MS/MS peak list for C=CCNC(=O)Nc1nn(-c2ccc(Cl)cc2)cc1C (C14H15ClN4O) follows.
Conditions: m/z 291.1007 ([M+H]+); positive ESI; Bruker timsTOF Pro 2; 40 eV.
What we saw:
mz: 130.066, int: 0.237
mz: 131.073, int: 0.396
mz: 138.012, int: 0.159
mz: 153.023, int: 0.145
mz: 155.062, int: 0.492
mz: 164.027, int: 0.394
mz: 171.080, int: 0.114
mz: 173.096, int: 0.106
mz: 179.001, int: 0.095
mz: 181.054, int: 0.100
mz: 191.038, int: 0.389 = C10H8ClN2+
mz: 199.075, int: 0.104
mz: 206.049, int: 0.271 = C10H9ClN3+
mz: 207.056, int: 0.182
mz: 208.064, int: 0.239 = C10H11ClN3+
mz: 234.044, int: 1.000 = C11H9ClN3O+
